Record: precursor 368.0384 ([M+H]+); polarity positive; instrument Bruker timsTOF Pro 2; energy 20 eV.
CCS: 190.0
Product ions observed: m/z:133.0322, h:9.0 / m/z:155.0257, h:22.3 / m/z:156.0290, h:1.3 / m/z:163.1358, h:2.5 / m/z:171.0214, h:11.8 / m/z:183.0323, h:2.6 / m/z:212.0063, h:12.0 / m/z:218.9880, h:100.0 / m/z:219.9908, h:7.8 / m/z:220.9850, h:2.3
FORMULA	C13H18ClNO5S2
SMILES	S(=O)(=O)(NCC1(S(C)(=O)=O)CC1)c1cc(Cl)c(OC)cc1C
